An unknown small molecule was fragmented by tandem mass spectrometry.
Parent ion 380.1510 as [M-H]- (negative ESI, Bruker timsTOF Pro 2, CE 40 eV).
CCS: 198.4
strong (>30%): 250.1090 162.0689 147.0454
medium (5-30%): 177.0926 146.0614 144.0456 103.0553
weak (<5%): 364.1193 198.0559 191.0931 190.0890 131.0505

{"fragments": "250.1090 C13H16NO4-, 177.0926 C11H13O2-, 162.0689 C10H10O2-, 147.0454 C9H7O2-, 146.0614 C9H8NO-", "formula": "C22H23NO5", "rdbe": "12", "smiles": "COc1cc2c(cc1OC)C(CC(=O)O)N(C(=O)C1Cc3ccccc31)CC2"}
